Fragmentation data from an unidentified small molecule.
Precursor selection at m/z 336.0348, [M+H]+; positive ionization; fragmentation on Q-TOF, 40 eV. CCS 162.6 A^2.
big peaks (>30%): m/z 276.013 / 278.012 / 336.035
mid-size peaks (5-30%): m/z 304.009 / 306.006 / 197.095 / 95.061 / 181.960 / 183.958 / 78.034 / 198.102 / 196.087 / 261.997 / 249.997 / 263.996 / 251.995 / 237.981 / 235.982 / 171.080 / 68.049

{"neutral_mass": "335.0269", "formula": "C14H14BrN3O2", "rdbe": "9", "groups": "ester, methoxy, benzene ring, aryl bromide", "smiles": "COC(=O)C1CCc2nnc(-c3ccccc3Br)n2C1"}
